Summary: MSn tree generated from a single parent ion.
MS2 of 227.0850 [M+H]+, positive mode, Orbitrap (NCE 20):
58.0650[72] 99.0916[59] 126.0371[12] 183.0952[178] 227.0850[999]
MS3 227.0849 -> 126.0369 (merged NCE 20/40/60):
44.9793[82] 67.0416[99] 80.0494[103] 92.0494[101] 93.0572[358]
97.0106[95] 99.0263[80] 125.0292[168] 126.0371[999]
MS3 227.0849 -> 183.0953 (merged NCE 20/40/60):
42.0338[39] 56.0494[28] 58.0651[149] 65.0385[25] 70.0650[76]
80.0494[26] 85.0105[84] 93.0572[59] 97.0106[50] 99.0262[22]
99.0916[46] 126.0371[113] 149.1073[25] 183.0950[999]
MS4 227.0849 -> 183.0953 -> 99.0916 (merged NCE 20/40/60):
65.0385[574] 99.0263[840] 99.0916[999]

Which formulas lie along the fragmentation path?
C10H15N2O2S+ -(C4H7NO2)-> C6H8NS+
C10H15N2O2S+ -(CO2)-> C9H15N2S+ -(C4H4S)-> C5H11N2+
1. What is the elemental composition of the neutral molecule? C10H14N2O2S
2. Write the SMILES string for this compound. CN1CCN(c2ccc(C(=O)O)s2)CC1
